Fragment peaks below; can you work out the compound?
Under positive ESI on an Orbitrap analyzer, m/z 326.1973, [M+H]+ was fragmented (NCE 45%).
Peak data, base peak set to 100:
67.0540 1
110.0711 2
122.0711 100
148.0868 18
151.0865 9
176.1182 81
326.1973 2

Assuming [M+H]+, subtracting the adduct gives 326.1973 - 1.0073 = 325.1900 Da for the neutral.
5 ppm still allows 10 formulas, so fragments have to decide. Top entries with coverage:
C18H31NS2 +0.7 ppm, 0%
C18H23N5O -0.7 ppm, 100%
C10H25ClFN9 -1.6 ppm, 5%
C13H23F4N5 +3.3 ppm, 1%
C15H24FN5O2 -4.2 ppm, 100%
Result: C18H23N5O (-0.7 ppm, RDBE 10). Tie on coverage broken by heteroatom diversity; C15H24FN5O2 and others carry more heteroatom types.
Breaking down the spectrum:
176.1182 C10H14N3+, loss of C8H10N2O
151.0865 C8H11N2O+, loss of C10H13N3
148.0868 C8H10N3+, loss of C10H14N2O
122.0711 C6H8N3+, loss of C12H16N2O
Bond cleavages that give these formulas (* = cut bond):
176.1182 *C1CCN(c2nccc(C)n2)CC1
151.0865 *n1nc2c(cc1=O)CCCC2
Spectrum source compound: Cc1ccnc(N2CCC(n3nc4c(cc3=O)CCCC4)CC2)n1, C18H23N5O.
